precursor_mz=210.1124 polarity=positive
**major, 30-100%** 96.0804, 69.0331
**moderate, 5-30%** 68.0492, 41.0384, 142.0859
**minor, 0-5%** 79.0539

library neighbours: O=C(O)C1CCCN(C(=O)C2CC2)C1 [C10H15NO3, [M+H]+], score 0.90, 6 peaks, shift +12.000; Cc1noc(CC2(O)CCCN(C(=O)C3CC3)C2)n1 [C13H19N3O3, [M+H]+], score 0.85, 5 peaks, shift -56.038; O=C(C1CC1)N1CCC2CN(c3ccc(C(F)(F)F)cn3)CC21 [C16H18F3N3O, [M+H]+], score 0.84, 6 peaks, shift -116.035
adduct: [M+H]+
formula: C11H15NO3
rdbe: 5
smiles: O=C(O)C1C2CCC(C2)N1C(=O)C1CC1
instrument: Orbitrap ID-X
collision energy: NCE 60%
